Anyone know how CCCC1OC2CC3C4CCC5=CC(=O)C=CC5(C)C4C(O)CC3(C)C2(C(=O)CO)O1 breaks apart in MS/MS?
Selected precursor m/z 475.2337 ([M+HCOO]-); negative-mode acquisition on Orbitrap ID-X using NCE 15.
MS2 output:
productMz: [475.2319, 44.9979, 357.1689, 339.1585]
RelativeIntensity: [100, 76, 37, 13]
